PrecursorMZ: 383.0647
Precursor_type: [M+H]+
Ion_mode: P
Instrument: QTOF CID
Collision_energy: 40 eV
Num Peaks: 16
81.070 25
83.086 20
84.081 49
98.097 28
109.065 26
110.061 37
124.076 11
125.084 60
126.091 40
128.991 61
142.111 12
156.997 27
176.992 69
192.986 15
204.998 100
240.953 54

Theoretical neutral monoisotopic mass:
382.0566
What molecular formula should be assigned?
C14H17ClF2N2O4S
Write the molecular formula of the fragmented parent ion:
C14H18ClF2N2O4S+
Functional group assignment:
lactam; sulfonamide; benzene ring; aryl chloride
2D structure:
CC1(C)NC(=O)CCC1NS(=O)(=O)c1ccc(OC(F)F)c(Cl)c1
